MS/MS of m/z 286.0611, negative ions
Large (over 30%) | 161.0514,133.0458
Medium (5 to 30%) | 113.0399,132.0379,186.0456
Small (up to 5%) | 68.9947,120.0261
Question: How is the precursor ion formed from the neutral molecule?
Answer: [M-H]-
Question: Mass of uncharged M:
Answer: 287.0682
Question: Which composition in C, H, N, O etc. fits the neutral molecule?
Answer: C12H9F4N3O
Question: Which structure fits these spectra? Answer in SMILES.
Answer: O=C(NCC(F)(F)F)c1c[nH]nc1-c1ccc(F)cc1
Question: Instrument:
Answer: Bruker timsTOF Pro 2
Question: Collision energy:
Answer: 60 eV
Question: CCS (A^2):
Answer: 157.3
